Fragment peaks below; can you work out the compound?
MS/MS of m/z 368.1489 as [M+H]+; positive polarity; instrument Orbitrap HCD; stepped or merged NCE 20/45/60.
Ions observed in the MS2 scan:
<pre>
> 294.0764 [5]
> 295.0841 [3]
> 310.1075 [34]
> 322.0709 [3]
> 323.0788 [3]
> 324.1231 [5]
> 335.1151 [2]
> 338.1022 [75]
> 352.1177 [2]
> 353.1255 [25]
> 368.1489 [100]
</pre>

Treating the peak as [M+H]+ leaves a neutral of 368.1489 - 1.0073 = 367.1416 Da.
Note: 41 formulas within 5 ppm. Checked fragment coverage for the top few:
C19H23F2NO2S -0.4 ppm, 100%
C13H25N3O7S +0.8 ppm, 100%
C21H21NO5 -1.0 ppm, 98%
C14H21N7O3S -2.8 ppm, 100%
Candidate C21H21NO5 preferred (-1.0 ppm, RDBE 12); candidates such as C13H25N3O7S achieve the same coverage only with more heteroatom kinds.
Assign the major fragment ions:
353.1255 C20H19NO5+, loss of a methyl radical (CH3)
338.1022 C19H16NO5+, loss of C2H6
324.1231 C19H18NO4+, loss of C2H4O
310.1075 C18H16NO4+, loss of C3H6O
294.0764 C17H12NO4+, loss of C4H10O
Assign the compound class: Organoheterocyclic compounds / Isoquinolines and derivatives
Q: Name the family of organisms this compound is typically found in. Menispermaceae
Hit: Oxypalmatine, C21H21NO5, O=c1c2c(OC)c(OC)ccc2cc2n1CCc1cc(OC)c(OC)cc1-2
